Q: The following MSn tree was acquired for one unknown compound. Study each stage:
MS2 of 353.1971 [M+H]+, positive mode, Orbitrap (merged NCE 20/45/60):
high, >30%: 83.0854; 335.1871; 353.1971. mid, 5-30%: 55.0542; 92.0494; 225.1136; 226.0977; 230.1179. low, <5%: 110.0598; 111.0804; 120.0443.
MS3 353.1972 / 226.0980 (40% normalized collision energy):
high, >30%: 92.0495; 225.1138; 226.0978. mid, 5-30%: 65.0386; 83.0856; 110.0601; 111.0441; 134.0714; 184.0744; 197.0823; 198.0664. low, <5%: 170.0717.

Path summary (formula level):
C20H25N4O2+, minus C7H13NO gives C13H12N3O+
{"formula": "C20H24N4O2", "smiles": "O=C(Nc1cc2n(n1)CCC2)c1cccc(NC(=O)C2CCCCC2)c1"}
